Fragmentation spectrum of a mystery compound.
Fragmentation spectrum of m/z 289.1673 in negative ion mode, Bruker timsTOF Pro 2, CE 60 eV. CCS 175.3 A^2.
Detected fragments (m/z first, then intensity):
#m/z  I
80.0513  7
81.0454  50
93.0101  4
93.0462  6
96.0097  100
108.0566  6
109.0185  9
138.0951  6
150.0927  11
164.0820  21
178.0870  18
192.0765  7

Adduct [M-H]- -> M = 289.1673 + 1.0073 = 290.1746 Da
There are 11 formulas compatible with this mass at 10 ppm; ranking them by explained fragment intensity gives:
C15H22N4O2 +1.0 ppm, 98%
C8H19FN10O +6.4 ppm, 94%
C12H23FN4O3 -2.9 ppm, 81%
Best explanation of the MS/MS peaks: C15H22N4O2 (+1.0 ppm, RDBE 7).
Fragments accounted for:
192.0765 C9H10N3O2-, loss of C6H11N
178.0870 C10H12NO2-, loss of C5H9N3
164.0820 C8H10N3O-, loss of C7H11NO
150.0927 C9H12NO-, loss of C6H9N3O
108.0566 C5H6N3-, loss of C10H15NO2
96.0097 C4H2NO2-, loss of C11H19N3
93.0462 C5H5N2-, loss of C10H16N2O2
81.0454 C4H5N2-, loss of C11H16N2O2
80.0513 C5H6N-, loss of C10H15N3O2
Substructure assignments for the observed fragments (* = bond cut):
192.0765 *C(=O)CC(*)C(=O)NCc1ccnn1C
178.0870 *C(=O)C1CC(=O)N(C2CCCC2)C1
150.0927 *C1CC(=O)N(C2CCCC2)C1
108.0566 *NCc1ccnn1C
Identified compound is 1-cyclopentyl-N-[(1-methyl-1H-pyrazol-5-yl)methyl]-5-oxopyrrolidine-3-carboxamide; C15H22N4O2; N(Cc1ccnn1C)C(=O)C1CC(=O)N(C2CCCC2)C1
